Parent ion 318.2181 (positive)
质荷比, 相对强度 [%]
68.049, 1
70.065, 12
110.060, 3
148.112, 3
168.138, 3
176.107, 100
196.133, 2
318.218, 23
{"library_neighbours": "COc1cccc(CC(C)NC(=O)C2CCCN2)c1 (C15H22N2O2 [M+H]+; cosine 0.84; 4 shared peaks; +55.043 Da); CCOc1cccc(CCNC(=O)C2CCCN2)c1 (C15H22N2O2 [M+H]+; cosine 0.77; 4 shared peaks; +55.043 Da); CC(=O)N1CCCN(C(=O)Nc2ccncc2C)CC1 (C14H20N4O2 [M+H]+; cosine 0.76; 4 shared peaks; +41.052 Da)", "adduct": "[M+H]+", "neutral_mass": "317.2103", "formula": "C18H27N3O2", "fragments": "176.107 C11H14NO+; 148.112 C10H14N+; 70.065 C4H8N+", "smiles": "CCc1nc(C(C)C)ccc1C(=O)N1CCCN(C(C)=O)CC1", "instrument": "Orbitrap ID-X", "collision_energy": "NCE 30%"}
